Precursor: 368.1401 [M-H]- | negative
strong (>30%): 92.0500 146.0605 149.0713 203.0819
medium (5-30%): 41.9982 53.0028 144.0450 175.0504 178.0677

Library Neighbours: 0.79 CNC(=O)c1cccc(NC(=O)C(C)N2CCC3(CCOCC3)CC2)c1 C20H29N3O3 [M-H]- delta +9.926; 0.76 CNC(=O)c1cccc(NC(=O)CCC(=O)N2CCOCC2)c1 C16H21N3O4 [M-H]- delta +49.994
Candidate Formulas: C15H20F5N3O2 (-0.5 ppm), C14H25ClFN3O5 (+1.9 ppm), C20H20FN3O3 (-4.0 ppm); 40 CHNOPSFCl formulas within 5 ppm
Formula: C20H20FN3O3
Fragments: 203.0819 C11H11N2O2-; 149.0713 C8H9N2O-; 146.0605 C9H8NO-
Smiles: c1ccc(NC(=O)C2CC(=O)N(c3ccc(F)c(C)c3)C2)cc1C(=O)NC
Instrument: Orbitrap ID-X
Collision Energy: 60% (normalized)
